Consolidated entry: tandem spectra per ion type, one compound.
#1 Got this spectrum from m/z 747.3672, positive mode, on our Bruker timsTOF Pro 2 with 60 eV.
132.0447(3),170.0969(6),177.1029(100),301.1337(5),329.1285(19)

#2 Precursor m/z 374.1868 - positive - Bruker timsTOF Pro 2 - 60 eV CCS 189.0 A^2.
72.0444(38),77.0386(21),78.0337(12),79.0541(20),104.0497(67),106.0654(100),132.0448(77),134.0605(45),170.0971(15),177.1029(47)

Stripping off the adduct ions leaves 373.1800 from 747.3672 as [2M+H]+; 373.1795 from 374.1868 as [M+H]+.
{"formula": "C23H23N3O2", "fragments": "from the [M+H]+ precursor, 177.1029 C10H13N2O+, 134.0605 C8H8NO+, 132.0448 C8H6NO+, 106.0654 C7H8N+, 104.0497 C7H6N+", "smiles": "CN(C)C(=O)c1cccc(NCC(=O)Nc2ccccc2-c2ccccc2)c1", "name": "3-{[({[1,1'-biphenyl]-2-yl}carbamoyl)methyl]amino}-N,N-dimethylbenzamide"}
